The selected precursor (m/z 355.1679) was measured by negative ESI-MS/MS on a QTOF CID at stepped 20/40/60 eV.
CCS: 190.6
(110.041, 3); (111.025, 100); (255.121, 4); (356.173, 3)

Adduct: [M+HCOO]-
Neutral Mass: 310.1693
Formula: C16H23FN2O3
Fragments: 111.025 C6H4FO-
Rdbe: 6
Smiles: CC(COc1ccccc1F)NC(=O)NC1CCC(O)CC1
